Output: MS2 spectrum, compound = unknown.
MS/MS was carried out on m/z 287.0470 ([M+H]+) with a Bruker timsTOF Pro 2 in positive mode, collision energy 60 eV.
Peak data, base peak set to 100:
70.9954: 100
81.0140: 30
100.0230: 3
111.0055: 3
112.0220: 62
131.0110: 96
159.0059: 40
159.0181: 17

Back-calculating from [M+H]+, 287.0470 - 1.0073 yields a neutral mass of 286.0397 Da.
Of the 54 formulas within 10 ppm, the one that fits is C12H9F3N2OS (+3.3 ppm, RDBE 8).
Product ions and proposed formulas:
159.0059 C7H2F3O+, loss of C5H8N2S
131.0110 C6H2F3+, loss of C6H8N2OS
112.0220 C5H6NS+, loss of C7H4F3NO
Parts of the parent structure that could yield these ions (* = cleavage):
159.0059 *C(=O)c1c(F)ccc(F)c1F
131.0110 *c1c(F)ccc(F)c1F
112.0220 *Cc1csc(C)n1
Pretty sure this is Cc1nc(CNC(=O)c2c(F)ccc(F)c2F)cs1 - formula checks out as C12H9F3N2OS.
